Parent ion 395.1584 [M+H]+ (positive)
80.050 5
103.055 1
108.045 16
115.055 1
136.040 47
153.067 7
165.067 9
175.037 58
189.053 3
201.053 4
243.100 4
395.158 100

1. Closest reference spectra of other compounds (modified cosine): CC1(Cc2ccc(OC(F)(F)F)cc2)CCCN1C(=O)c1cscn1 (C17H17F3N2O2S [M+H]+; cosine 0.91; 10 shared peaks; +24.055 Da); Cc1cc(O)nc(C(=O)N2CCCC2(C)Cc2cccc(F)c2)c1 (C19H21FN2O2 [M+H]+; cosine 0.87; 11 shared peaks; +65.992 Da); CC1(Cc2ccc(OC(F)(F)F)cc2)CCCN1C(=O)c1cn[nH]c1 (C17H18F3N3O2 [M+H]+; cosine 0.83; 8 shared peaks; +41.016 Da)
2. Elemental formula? C20H21F3N2O3
3. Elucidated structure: n1coc(C2CC2)c1C(=O)N1CCCC1(C)Cc1ccc(OC(F)(F)F)cc1
4. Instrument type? Bruker timsTOF Pro 2
5. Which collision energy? 20/40/60 eV combined
6. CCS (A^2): 182.1
